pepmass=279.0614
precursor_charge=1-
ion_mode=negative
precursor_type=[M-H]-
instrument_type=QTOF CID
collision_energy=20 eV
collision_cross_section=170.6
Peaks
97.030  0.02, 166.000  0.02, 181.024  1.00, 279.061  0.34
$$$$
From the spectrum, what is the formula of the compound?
C13H13FN2O2S
Write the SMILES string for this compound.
c1ccc2nc(N(C)C3CC(C(=O)O)C3)sc2c1F
